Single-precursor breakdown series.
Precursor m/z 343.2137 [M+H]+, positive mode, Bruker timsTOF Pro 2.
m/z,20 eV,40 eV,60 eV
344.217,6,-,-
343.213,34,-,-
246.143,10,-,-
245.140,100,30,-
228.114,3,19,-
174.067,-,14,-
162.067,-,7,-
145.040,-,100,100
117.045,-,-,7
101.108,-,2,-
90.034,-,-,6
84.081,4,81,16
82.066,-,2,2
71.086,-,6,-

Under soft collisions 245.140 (C13H17N4O+) leads; under hard collisions 145.040 (C8H5N2O+) leads.
formula: C19H26N4O2
smiles: c1cccc2c(C(=O)NC3CCN(C(=O)C(CC)CC)CC3)n[nH]c12
name: N-[1-(2-ethylbutanoyl)piperidin-4-yl]-1H-indazole-3-carboxamide
